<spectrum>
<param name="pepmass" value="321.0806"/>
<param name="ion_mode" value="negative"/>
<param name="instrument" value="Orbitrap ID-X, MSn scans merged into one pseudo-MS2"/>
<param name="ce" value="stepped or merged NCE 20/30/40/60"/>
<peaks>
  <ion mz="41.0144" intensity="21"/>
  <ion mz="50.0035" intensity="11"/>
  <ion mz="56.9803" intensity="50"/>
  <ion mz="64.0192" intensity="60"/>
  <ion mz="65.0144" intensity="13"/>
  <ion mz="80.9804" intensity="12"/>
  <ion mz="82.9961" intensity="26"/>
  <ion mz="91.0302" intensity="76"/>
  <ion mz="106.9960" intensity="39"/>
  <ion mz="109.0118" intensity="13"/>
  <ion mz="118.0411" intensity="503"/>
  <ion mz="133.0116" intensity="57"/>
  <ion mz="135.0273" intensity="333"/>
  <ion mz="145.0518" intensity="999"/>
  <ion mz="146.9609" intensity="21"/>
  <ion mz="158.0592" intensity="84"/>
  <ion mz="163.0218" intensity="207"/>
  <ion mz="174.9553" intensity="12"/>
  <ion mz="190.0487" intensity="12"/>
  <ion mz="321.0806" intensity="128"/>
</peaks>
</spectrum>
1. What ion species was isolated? [M-H]-
2. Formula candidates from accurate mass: C9H18N6O3S2 (-0.9 ppm), C18H15N2O2P (+2.4 ppm), C17H14N4OS (-3.0 ppm), C18H20Cl2O (-3.9 ppm), C9H21ClF2N4S2 (+4.5 ppm); 36 CHNOPSFCl formulas within 5 ppm
3. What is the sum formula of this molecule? C17H14N4OS
4. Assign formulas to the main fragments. 163.0218 C9H7OS-; 145.0518 C7H5N4-; 135.0273 C8H7S-
5. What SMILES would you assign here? c1coc(C(CNc2ncnc3ncccc23)c2ccsc2)c1
